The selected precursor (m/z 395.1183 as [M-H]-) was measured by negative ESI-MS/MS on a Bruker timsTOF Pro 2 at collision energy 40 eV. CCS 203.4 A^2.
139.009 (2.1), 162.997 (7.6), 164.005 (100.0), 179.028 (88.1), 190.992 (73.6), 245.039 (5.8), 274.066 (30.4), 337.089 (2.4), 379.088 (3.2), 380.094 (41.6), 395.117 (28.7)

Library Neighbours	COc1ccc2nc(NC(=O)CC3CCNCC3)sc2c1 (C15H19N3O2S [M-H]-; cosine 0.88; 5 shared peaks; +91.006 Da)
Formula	C20H20N4O3S
Fragments	380.094 C19H16N4O3S-, 274.066 C13H12N3O2S-, 190.992 C8H3N2O2S-, 179.028 C8H7N2OS-, 164.005 C7H4N2OS-
Groups	amide; methoxy; benzene ring; pyridine; piperidine; thiazole
Smiles	C1CC(C(=O)Nc2nc3c(OC)cccc3s2)CCN1C(=O)c1ccccn1
